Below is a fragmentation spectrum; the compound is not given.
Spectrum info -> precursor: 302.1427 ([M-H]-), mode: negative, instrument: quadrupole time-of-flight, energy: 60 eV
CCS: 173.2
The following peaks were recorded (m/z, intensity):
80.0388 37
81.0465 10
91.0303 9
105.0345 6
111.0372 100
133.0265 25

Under [M-H]-, neutral M equals 302.1427 + 1.0073 = 303.1500 Da.
formula_candidates=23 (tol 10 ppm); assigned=C15H18FN5O; error=+1.4 ppm; rdbe=9
Sub-formulas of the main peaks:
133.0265 C6H3N3O-, loss of C9H14FN2
111.0372 C5H4FN2-, loss of C10H13N3O
91.0303 C5H3N2-, loss of C10H14FN3O
Confirmed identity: 1-(3-fluoropyridin-4-yl)-3-({5H,6H,7H,8H-imidazo[1,2-a]pyridin-6-yl}methyl)-3-methylurea, C15H18FN5O, CN(CC1CCc2nccn2C1)C(=O)Nc1ccncc1F
